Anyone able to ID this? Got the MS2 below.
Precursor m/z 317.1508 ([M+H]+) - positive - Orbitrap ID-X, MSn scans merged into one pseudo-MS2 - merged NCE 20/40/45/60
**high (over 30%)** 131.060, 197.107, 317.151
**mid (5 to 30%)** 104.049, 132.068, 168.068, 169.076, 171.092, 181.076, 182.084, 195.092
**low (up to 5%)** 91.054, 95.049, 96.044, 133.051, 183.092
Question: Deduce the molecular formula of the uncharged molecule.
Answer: C18H16N6
Question: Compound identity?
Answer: 2-[4-(1,8-naphthyridin-2-yl)piperidin-1-yl]pyrimidine-4-carbonitrile
Question: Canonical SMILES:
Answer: N#Cc1ccnc(N2CCC(c3ccc4cccnc4n3)CC2)n1
